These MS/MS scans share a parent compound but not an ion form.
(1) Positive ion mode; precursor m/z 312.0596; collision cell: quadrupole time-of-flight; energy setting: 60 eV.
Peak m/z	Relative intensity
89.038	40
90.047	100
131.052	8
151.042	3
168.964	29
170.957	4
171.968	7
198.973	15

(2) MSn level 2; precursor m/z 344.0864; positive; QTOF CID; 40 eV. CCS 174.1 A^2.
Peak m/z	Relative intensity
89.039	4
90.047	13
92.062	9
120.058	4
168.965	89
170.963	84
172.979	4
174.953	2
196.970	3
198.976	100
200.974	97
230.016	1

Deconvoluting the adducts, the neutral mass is 343.0785 from 312.0596 as [M+H-CH3OH]+; 343.0791 from 344.0864 as [M+H]+.
{"formula": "C15H22BrNO3", "fragments": "from the [M+H-CH3OH]+ precursor, 198.973 C8H8BrO+; 168.964 C7H6Br+; 90.047 C7H6+; 89.038 C7H5+", "smiles": "COc1cc(Br)ccc1CNCC1(OC)CCOCC1"}
